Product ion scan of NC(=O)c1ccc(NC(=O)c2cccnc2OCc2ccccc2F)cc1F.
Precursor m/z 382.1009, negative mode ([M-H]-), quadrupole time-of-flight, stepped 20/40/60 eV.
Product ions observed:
- short [0-5%]: 75.025 159.019 [C8H3N2O2-] 201.046 228.046 229.041 244.052
- medium [5-30%]: 92.015 [C5H2NO-] 95.031 [C6H4F-] 110.041 [C6H5FN-] 254.037 [C13H5FN3O2-]
- tall [30-100%]: 153.047 [C7H6FN2O-] 272.049 [C13H7FN3O3-] 382.101 [C20H14F2N3O3-]
